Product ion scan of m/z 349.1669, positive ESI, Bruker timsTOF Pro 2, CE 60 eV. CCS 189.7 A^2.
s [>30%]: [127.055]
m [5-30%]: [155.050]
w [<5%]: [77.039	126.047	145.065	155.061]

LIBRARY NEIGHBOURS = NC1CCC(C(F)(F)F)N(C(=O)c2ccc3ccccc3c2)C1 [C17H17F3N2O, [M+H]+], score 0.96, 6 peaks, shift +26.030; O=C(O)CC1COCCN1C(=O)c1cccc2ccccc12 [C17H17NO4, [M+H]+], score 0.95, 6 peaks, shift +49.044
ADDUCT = [M+H]+
NEUTRAL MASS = 348.1586
FORMULA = C20H20N4O2
GROUPS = amide; benzene ring; piperidine; pyrazole
SMILES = O=C(Nc1cn[nH]c1)C1CCN(C(=O)c2cccc3ccccc23)CC1
